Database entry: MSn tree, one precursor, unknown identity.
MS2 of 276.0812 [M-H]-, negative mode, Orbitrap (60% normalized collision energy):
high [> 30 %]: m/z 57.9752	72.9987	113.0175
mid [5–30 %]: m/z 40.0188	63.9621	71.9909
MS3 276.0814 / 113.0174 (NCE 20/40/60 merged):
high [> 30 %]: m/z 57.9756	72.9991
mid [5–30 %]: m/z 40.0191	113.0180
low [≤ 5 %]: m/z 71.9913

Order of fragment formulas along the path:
C13H14N3O2S-, minus C9H9NO2 gives C4H5N2S-
Assigned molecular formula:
C13H15N3O2S
Library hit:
2-{methyl[(5-methyl-1,3,4-thiadiazol-2-yl)methyl]amino}-2-phenylacetic acid
Inferred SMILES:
c1ccccc1C(C(=O)O)N(C)Cc1nnc(C)s1
